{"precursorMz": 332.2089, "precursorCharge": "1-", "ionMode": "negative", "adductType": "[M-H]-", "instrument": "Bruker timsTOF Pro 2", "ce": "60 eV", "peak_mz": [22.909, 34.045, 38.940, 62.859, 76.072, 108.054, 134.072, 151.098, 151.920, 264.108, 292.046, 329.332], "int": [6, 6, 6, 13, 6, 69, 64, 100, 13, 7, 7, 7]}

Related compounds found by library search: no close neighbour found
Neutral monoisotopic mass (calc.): 333.2165
Formula: C17H27N5O2
What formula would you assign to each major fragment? 151.098 C7H11N4-, 134.072 C7H8N3-
Can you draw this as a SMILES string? CNC(=O)c1nc(C2CCN(C(=O)C3CCC(C)(C)C3)CC2)n[nH]1
